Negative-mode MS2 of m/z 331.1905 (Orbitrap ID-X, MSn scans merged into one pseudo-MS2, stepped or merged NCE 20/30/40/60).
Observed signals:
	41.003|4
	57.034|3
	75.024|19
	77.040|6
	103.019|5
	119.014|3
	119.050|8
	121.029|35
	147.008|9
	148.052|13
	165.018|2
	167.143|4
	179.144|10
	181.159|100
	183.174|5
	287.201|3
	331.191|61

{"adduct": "[M-H]-", "neutral_mass": "332.1988", "precursor_ion": "C20H27O4-", "fragments": "181.159 C12H21O-, 179.144 C12H19O-, 148.052 C9H8O2-, 121.029 C7H5O2-, 75.024 C6H3-", "formula": "C20H28O4", "rdbe": "7", "groups": "carboxylic acid; ester; benzene ring", "name": "2-{[1-(4-butylcyclohexyl)ethoxy]carbonyl}benzoic acid", "smiles": "CCCCC1CCC(C(C)OC(=O)c2ccccc2C(=O)O)CC1"}
